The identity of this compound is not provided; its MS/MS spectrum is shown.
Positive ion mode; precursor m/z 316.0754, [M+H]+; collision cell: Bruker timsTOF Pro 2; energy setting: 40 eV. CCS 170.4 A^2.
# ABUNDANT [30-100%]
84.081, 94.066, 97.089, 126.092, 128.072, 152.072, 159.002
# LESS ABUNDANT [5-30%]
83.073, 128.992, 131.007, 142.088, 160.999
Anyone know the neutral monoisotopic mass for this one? 315.0674
Which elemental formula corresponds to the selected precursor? C14H16ClFNO4+
Base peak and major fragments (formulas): 159.002 C7H5ClFO+; 128.072 C6H10NO2+; 126.092 C7H12NO+
Ion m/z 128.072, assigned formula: C6H10NO2+
Name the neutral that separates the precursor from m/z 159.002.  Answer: C7H11NO3
Anything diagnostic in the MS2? 84.081 = tetrahydropyridinium (piperidine type)
What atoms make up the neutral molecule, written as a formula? C14H15ClFNO4
How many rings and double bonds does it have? 7
Functional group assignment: carboxylic acid; amide; benzene ring; piperidine; aryl fluoride; aryl chloride
Assigned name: 1-[2-(3-chloro-4-fluorophenoxy)acetyl]piperidine-3-carboxylic acid
Resolved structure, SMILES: O=C(O)C1CCCN(C(=O)COc2ccc(F)c(Cl)c2)C1
